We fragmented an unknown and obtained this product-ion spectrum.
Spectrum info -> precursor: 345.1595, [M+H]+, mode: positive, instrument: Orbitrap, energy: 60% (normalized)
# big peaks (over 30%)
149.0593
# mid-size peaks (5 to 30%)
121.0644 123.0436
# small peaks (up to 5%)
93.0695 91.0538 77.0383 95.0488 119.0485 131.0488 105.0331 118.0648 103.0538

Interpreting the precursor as [M+H]+ gives M = 345.1595 - 1.0073, i.e. 344.1522 Da.
Elemental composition C19H21FN2O3 (-4.1 ppm, RDBE 10), picked from 31 formulas within 5 ppm.
Main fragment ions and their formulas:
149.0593 C9H9O2+, loss of C10H13FN2O
123.0436 C7H7O2+, loss of C12H15FN2O
121.0644 C8H9O+, loss of C11H13FN2O2
93.0695 C7H9+, loss of C12H13FN2O3
Cleavage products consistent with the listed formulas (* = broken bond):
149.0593 *Cc1ccc2c(c1)OCCO2
Answer: 2-({1-[(2,3-dihydro-1,4-benzodioxin-6-yl)methyl]pyrrolidin-3-yl}methoxy)-5-fluoropyridine; C19H21FN2O3; Fc1ccc(OCC2CCN(Cc3ccc4c(c3)OCCO4)C2)nc1
